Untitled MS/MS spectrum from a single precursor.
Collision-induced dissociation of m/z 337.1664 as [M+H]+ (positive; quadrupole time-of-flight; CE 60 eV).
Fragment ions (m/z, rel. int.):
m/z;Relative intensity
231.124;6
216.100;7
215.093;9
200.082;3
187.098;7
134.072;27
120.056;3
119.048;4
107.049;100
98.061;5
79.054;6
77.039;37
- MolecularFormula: C19H20N4O2
- Output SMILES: n1c(CC)cc(=O)[nH]c1-c1ccc(N(C)Cc2ccc(O)cc2)nc1
